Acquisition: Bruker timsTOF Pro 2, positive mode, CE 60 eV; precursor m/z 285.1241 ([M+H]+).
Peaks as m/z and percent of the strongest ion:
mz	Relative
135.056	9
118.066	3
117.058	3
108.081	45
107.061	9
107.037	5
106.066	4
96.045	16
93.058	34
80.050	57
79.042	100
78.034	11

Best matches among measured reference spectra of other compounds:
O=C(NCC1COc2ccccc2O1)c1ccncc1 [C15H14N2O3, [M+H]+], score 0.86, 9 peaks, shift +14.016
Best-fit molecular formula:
C16H16N2O3
Which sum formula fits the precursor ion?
C16H17N2O3+
Give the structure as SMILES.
CN(CC1COc2ccccc2O1)C(=O)c1ccncc1
